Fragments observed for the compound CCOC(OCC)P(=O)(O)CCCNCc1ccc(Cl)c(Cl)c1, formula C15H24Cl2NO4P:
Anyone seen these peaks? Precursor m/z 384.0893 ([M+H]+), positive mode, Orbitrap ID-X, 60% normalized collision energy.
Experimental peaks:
mz,intensity,formula
47.0129,11,
75.0441,3,C3H7O2+
88.0311,7,C3H7NP+
122.0367,3,
158.9765,100,C7H5Cl2+
216.0349,2,C10H12Cl2N+
